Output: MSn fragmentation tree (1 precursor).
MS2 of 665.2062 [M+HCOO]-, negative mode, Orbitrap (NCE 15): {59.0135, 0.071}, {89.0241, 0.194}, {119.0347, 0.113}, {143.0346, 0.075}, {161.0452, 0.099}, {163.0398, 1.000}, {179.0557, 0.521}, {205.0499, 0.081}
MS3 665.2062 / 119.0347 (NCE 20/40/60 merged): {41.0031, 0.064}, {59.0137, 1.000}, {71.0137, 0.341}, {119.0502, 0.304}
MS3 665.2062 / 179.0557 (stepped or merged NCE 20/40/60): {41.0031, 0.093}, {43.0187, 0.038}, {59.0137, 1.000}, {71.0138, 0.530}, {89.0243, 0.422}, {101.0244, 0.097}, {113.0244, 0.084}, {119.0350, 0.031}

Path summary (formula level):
C31H37O16-, minus C27H30O12 gives C4H7O4-
C31H37O16-, minus C25H26O10 gives C6H11O6-
What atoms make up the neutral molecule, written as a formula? C30H36O14
Canonical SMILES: CC1=CC(=O)C2(OC3OC(C)C(O)C(OC(=O)C=Cc4ccccc4)C3O)C=COC(OC3OC(CO)C(O)C(O)C3O)C12
